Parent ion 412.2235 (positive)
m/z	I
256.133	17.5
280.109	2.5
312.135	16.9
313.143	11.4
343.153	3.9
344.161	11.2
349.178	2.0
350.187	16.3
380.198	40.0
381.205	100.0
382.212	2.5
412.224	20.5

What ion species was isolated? [M+H]+. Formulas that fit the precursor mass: C23H29N3O4 (+1.0 ppm), C15H30F5N3O4 (+1.4 ppm), C20H30FN3O5 (-1.8 ppm), C15H33N5O6S (+2.6 ppm), C26H28F3N (-2.8 ppm); 37 CHNOPSFCl formulas within 5 ppm. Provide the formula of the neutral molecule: C23H29N3O4. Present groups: lactam, methoxy, aniline nitrogen, benzene ring. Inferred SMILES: C=CC(C)(C)C12C=C(OC)C(=O)N3C(C(C)C)C(=O)NC31N(OC)c1ccccc12. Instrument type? Orbitrap ID-X. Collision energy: 15% (normalized).
